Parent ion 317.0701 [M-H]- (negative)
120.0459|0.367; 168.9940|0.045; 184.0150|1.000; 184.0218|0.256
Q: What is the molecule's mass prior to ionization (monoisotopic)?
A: 318.0771
Q: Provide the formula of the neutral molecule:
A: C16H15ClN2O3
Q: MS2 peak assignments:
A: 120.0459 C7H6NO-
Q: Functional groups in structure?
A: ester; amide; methoxy; aniline nitrogen; benzene ring; aryl chloride
Q: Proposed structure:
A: COC(=O)c1ccc(NCc2cccc(C(N)=O)c2)cc1Cl
Q: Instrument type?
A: Bruker timsTOF Pro 2
Q: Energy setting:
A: 40 eV
Q: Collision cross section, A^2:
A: 177.5
